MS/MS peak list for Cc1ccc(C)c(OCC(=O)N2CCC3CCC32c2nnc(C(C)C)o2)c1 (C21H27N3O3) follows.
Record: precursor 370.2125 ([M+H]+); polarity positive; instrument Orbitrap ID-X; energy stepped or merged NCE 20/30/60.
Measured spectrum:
220.145   100; 105.070   75; 191.118   66; 220.109   59; 135.081   52; 370.212   51; 150.103   49; 248.140   40; 79.054   30; 97.076   26; 123.081   25; 179.118   21; 96.081   21; 126.079   19; 82.065   15; 68.050   15; 94.065   14; 55.054   13; 247.145   13; 95.049   11
